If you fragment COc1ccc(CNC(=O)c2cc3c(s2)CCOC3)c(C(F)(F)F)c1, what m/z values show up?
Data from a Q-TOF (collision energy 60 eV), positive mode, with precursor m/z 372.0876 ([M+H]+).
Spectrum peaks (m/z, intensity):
large | 189.0526
medium | 91.0547 / 109.0453 / 137.0061 / 139.0561 / 141.0515 / 145.0267 / 159.0421
CCS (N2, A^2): 184.1
